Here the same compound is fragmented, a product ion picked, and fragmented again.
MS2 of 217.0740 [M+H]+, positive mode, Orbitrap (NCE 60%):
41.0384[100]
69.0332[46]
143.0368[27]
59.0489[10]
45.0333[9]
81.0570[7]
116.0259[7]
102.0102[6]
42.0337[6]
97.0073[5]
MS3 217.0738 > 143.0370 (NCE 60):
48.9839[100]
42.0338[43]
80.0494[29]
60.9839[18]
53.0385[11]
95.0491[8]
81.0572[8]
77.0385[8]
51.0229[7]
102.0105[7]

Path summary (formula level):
C9H14ClN2O2+ -(C3H6O2)-> C6H8ClN2+
1. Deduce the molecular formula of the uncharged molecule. C9H13ClN2O2
2. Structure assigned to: 3-(4-chloro-3,5-dimethyl-1H-pyrazol-1-yl)-2-methylpropanoic acid
3. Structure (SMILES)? Cc1nn(CC(C)C(=O)O)c(C)c1Cl
